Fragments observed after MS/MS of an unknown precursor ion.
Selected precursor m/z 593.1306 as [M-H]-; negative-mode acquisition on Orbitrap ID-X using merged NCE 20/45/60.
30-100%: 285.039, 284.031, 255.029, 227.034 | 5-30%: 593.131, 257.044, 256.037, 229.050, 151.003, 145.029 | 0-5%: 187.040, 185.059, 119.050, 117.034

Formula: C30H26O13
Smiles: O=C(C=Cc1ccc(O)cc1)OCC1OC(Oc2c(-c3ccc(O)cc3)oc3cc(O)cc(O)c3c2=O)C(O)C(O)C1O
Name: Tiliroside
Reported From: Quercus ilex, Phlomoides spectabilis, Pteridium aquilinum, Platanus orientalis, among others
